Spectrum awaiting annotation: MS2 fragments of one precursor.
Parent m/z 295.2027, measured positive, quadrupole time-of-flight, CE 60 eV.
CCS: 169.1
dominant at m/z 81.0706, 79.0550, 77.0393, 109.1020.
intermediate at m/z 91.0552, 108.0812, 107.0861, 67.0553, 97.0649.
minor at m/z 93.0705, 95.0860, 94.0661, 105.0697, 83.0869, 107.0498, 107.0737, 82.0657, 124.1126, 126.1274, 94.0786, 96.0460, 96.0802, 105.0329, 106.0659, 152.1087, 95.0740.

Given [M+H]+, one obtains M = 295.2027 - 1.0073 = 294.1954 Da.
Of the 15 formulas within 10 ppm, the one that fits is C16H26N2O3 (+3.7 ppm, RDBE 5).
Sub-formulas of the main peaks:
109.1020 C8H13+, loss of C8H14N2O3
108.0812 C7H10N+, loss of C9H17NO3
107.0861 C8H11+, loss of C8H16N2O3
97.0649 C6H9O+, loss of C10H18N2O2
91.0552 C7H7+, loss of C9H20N2O3
81.0706 C6H9+, loss of C10H18N2O3
79.0550 C6H7+, loss of C10H20N2O3
77.0393 C6H5+, loss of C10H22N2O3
67.0553 C5H7+, loss of C11H20N2O3
The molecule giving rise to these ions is NCC1CCC(CNC(=O)C2(C(=O)O)CC=CCC2)CC1 (C16H26N2O3).
Isomers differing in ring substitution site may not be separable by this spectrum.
